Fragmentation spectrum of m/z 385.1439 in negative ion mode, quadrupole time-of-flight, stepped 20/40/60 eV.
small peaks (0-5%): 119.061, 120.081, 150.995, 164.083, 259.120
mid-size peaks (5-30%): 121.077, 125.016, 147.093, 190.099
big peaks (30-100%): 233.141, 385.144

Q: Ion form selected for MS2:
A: [M-H]-
Q: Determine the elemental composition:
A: C20H23ClN4O2
Q: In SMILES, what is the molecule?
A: O=C(Cc1ccc(Cl)cc1)N1CCN(C(=O)c2[nH]nc3c2CCCC3)CC1
